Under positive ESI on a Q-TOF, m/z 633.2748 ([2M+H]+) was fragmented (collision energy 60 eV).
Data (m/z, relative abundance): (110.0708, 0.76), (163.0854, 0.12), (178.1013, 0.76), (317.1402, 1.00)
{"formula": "C16H17FN4O2", "smiles": "C1(C(=O)Nc2cccc(F)c2)CCC(=O)N(c2cnn(C)c2)C1"}
